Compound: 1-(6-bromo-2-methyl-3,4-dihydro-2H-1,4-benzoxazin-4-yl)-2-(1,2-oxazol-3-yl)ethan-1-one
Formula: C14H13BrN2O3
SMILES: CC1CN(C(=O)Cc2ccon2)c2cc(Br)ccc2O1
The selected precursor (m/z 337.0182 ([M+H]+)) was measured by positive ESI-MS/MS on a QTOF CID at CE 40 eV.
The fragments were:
S, >30%: 82.030, 228.003
M, 5-30%: 110.024, 120.045, 134.061, 149.085, 176.072, 197.956
